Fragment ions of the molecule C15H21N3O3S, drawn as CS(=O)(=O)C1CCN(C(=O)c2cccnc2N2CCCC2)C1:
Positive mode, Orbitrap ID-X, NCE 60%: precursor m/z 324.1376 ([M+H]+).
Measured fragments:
# +++ (> 30 %)
157.076	175.087
# ++ (5–30 %)
70.995	72.044	112.021	130.065	140.016	156.068
